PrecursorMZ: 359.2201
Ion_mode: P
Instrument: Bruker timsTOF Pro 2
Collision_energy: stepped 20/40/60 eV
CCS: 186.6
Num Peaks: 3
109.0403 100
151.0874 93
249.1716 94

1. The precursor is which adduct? [M+H]+
2. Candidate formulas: C18H26N6O2 (+3.1 ppm), C23H28F2O (+5.6 ppm), C19H35O2PS (+9.2 ppm), C12H31FN6O3S (-9.5 ppm); 40 CHNOPSFCl formulas within 10 ppm
3. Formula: C18H26N6O2
4. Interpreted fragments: 249.1716 C13H21N4O+; 151.0874 C8H11N2O+; 109.0403 C5H5N2O+
5. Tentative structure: Cc1c(C(=O)N2CCN(C)C(c3nc(C4CC4)no3)C2)cnn1C(C)C
